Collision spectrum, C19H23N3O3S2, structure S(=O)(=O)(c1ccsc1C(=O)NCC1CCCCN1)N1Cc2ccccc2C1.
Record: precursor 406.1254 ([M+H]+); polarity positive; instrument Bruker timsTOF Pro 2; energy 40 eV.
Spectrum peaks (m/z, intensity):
81.071 / 11
98.097 / 46
174.953 / 31
208.081 / 18
287.053 / 100
292.010 / 15
389.101 / 38
406.127 / 14
Ion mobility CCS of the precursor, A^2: 193.3
